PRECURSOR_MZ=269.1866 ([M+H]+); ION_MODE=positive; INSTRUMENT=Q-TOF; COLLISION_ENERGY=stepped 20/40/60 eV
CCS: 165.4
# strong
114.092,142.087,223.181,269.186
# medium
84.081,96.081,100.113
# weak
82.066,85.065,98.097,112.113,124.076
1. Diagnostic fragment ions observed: 84.081 = tetrahydropyridinium (piperidine type)
2. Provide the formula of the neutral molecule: C14H24N2O3
3. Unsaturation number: 4
4. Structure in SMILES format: CC1CCN(C(=O)CN2CCCC2(C)C(=O)O)CC1
